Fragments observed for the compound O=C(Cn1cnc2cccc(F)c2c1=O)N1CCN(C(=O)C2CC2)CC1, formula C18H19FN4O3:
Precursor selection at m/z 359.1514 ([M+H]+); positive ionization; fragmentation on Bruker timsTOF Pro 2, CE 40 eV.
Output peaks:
strong [30-100%]: 177.047 [C9H6FN2O+]. medium [5-30%]: 147.036 [C8H4FN2+]; 205.042 [C10H6FN2O2+]; 87.092 [C4H11N2+]. weak [0-5%]: 148.020 [C8H3FNO+]; 69.034 [C4H5O+].
Ion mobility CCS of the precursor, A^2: 174.2
